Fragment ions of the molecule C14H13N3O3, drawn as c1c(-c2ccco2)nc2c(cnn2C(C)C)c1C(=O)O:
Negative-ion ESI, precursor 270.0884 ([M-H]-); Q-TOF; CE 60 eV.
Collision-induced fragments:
91.0299 146
105.0450 251
114.0347 242
115.0295 134
126.0374 217
127.0427 135
129.0321 177
129.0599 170
141.0478 131 C9H5N2-
142.0296 103
155.0618 999
168.0556 126 C10H6N3-
169.0407 167 C10H5N2O-
182.0365 494 C10H4N3O-
183.0442 120
183.0558 484
Ion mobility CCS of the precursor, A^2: 168.4
